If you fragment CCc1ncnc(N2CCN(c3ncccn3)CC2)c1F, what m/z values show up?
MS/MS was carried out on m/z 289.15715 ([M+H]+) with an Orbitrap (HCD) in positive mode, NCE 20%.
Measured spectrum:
289.15796:999 168.09351:63 149.08240:41 148.08710:225 122.07140:31
